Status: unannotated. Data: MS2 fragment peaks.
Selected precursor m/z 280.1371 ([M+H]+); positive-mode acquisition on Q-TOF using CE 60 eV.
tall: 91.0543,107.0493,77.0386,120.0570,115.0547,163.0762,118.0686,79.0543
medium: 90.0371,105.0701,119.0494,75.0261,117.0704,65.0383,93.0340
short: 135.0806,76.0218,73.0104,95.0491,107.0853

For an [M+H]+ ion, the uncharged species has mass 280.1371 - 1.0073 = 279.1298 Da.
My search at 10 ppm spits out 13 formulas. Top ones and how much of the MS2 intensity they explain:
C15H21NO2S +1.9 ppm, 100%
C10H16F3N5O -3.1 ppm, 64%
C8H18FN7OS +7.4 ppm, 97%
C15H18FNO3 +9.9 ppm, 84%
The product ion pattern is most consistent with C15H21NO2S (mass error +1.9 ppm, RDBE 6).
MS2 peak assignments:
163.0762 C10H11O2+, loss of C5H11NS
120.0570 C8H8O+, loss of C7H14NOS
115.0547 C9H7+, loss of C6H15NO2S
91.0543 C7H7+, loss of C8H15NO2S; benzyl/tropylium
77.0386 C6H5+, loss of C9H17NO2S; phenyl
These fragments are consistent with 4-(propan-2-yl)-2-(1,4-thiazepane-4-carbonyl)phenol, C15H21NO2S (CC(C)c1ccc(O)c(C(=O)N2CCCSCC2)c1).
